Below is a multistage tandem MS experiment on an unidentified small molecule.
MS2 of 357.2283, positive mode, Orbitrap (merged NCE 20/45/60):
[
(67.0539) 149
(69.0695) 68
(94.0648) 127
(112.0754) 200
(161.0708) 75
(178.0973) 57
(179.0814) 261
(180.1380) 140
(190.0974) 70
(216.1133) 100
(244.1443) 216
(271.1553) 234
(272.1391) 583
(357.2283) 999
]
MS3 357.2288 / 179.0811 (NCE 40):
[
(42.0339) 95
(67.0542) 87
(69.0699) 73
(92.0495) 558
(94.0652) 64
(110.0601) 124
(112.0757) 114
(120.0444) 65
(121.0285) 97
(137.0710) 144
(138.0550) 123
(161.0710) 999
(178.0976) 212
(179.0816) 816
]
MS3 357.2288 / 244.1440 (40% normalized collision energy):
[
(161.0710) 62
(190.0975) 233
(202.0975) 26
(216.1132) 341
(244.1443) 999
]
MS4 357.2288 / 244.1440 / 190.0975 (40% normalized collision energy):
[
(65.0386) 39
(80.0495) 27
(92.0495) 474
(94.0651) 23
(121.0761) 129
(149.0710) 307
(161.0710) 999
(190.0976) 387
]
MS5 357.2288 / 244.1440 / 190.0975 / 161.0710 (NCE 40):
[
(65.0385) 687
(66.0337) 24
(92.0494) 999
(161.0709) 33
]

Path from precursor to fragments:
C20H29N4O2+, minus C6H11NO gives C14H18N3O+, minus C4H6 gives C10H12N3O+, minus CH3N gives C9H9N2O+
Q: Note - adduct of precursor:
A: [M+H]+
Q: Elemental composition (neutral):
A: C20H28N4O2
Q: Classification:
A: Furo2,3-dpyrimidines
Q: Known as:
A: N-CYCLOPENTYL-1-{2,5,6-TRIMETHYLFURO[2,3-D]PYRIMIDIN-4-YL}PIPERIDINE-3-CARBOXAMIDE
Q: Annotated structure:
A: Cc1nc(N2CCCC(C(=O)NC3CCCC3)C2)c2c(C)c(C)oc2n1
